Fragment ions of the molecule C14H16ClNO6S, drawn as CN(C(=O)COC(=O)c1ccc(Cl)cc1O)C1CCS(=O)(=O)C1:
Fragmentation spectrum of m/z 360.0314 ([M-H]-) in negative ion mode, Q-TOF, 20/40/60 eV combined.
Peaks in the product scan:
#mz|norm. int.
360.0312|100
242.0225|65
210.9803|24
204.0344|10
185.0010|9
184.0173|45
182.9855|48
170.9853|73
166.9908|38
154.9907|56
126.9957|56
78.9856|5
75.0086|5
